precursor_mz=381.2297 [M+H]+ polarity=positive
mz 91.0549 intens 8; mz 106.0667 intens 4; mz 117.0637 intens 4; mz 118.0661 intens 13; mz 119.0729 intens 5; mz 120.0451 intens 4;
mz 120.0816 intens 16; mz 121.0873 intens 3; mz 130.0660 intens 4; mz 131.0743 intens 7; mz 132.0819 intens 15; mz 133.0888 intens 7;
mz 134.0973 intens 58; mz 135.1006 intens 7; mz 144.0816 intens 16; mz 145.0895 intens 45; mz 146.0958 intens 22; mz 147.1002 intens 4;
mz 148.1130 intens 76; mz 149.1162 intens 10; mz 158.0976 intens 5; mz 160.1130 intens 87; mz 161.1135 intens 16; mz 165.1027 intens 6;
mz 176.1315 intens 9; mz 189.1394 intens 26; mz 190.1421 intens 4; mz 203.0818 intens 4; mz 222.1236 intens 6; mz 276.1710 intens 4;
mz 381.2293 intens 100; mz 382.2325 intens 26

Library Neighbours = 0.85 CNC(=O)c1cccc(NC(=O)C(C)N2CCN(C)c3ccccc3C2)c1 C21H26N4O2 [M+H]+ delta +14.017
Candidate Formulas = C16H34Cl2N6 (+0.6 ppm), C22H28N4O2 (+3.1 ppm), C17H34FN2O4P (-4.2 ppm), C21H32O6 (+6.7 ppm), C19H29F5N2 (-7.0 ppm); 41 CHNOPSFCl formulas within 10 ppm
Formula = C22H28N4O2
Fragments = 189.1394 C12H17N2+; 160.1130 C11H14N+; 148.1130 C10H14N+; 145.0895 C10H11N+; 144.0816 C10H10N+; 134.0973 C9H12N+; 132.0819 C9H10N+; 120.0816 C8H10N+
Name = 3-[2-(1,3-dimethyl-2,3,4,5-tetrahydro-1H-1,4-benzodiazepin-4-yl)acetamido]-N,N-dimethylbenzamide
Smiles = c1c(NC(=O)CN2Cc3ccccc3N(C)CC2C)cccc1C(=O)N(C)C
Instrument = Bruker timsTOF Pro 2
Collision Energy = 20/40/60 eV combined
Ccs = 192.6
